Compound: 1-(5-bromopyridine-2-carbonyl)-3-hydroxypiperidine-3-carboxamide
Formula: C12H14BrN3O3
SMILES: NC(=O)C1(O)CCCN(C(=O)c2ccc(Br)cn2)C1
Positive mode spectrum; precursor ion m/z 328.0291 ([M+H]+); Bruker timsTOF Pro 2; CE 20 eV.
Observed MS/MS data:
[84.082, 3] "C5H10N+"
[110.061, 3] "C6H8NO+"
[127.087, 37] "C6H11N2O+"
[183.940, 7] "C6H3BrNO+"
[201.950, 2]
[267.013, 4] "C11H12BrN2O+"
[283.008, 94] "C11H12BrN2O2+"
[292.992, 8] "C12H10BrN2O2+"
[310.019, 5] "C12H13BrN3O2+"
[328.029, 100] "C12H15BrN3O3+"
Collision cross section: 161.7
